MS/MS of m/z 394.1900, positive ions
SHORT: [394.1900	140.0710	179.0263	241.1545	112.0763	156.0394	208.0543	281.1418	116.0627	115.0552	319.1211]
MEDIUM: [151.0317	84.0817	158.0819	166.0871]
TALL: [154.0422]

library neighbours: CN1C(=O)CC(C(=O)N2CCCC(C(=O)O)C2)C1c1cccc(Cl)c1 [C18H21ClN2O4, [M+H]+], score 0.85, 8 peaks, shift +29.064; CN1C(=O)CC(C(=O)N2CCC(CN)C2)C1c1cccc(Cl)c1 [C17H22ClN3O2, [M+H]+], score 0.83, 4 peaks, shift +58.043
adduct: [M+H]+
formula: C20H28ClN3O3
fragments: 166.0871 C9H12NO2+, 154.0422 C8H9ClN+, 151.0317 C9H8Cl+, 140.0710 C7H10NO2+, 84.0817 C5H10N+
diagnostic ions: 84.0817 = tetrahydropyridinium (piperidine type)
smiles: CN1C(=O)CC(C(=O)N2CCC(OCCCN)CC2)C1c1cccc(Cl)c1
instrument: Bruker timsTOF Pro 2
collision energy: 40 eV
ccs: 195.7
